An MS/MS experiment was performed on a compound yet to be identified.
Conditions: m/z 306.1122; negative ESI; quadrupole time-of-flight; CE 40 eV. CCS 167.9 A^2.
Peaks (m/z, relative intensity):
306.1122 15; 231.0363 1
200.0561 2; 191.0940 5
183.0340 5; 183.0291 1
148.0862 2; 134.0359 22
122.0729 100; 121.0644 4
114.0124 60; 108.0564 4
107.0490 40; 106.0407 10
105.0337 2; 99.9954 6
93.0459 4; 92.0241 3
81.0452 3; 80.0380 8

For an [M-H]- ion, the uncharged species has mass 306.1122 + 1.0073 = 307.1195 Da.
Formula: C14H18ClN5O, -1.7 ppm, RDBE 8 (one of 38 candidates at 10 ppm).
Peak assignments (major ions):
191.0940 C9H11N4O-, loss of C5H6ClN
134.0359 C6H4N3O-, loss of C8H13ClN2
122.0729 C6H8N3-, loss of C8H9ClN2O
114.0124 C5H5ClN-, loss of C9H12N4O
106.0407 C5H4N3-, loss of C9H13ClN2O
99.9954 C4H3ClN-, loss of C10H14N4O
80.0380 C4H4N2-, loss of C10H13ClN3O
Which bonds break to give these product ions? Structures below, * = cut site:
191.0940 *C(=O)N1CCN(C)C(c2ncc[nH]2)C1
114.0124 *c1cc(Cl)cn1C
106.0407 *C(c1ncc[nH]1)N(*)C
99.9954 *c1cc(Cl)cn1*
Hit: 4-(4-chloro-1-methyl-1H-pyrrole-2-carbonyl)-2-(1H-imidazol-2-yl)-1-methylpiperazine, C14H18ClN5O, CN1CCN(C(=O)c2cc(Cl)cn2C)CC1c1ncc[nH]1
